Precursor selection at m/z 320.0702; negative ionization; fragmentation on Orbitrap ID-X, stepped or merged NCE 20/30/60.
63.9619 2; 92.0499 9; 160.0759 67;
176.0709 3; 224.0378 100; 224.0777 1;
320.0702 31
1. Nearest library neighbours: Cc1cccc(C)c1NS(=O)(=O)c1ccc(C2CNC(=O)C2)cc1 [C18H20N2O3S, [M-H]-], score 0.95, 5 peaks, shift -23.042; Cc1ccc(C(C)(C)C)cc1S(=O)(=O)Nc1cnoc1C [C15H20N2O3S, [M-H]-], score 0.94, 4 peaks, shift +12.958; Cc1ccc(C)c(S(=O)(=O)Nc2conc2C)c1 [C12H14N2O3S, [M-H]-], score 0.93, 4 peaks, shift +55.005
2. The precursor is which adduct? [M-H]-
3. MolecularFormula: C14H15N3O4S
4. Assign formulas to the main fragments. 224.0378 C10H10NO3S-, 160.0759 C10H10NO-, 92.0499 C6H6N-
5. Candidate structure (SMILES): Cc1cc(NS(=O)(=O)c2ccc(NC(=O)C3CC3)cc2)no1
6. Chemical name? N-(4-{[(5-methyl-3-isoxazolyl)amino]sulfonyl}phenyl)cyclopropanecarboxamide
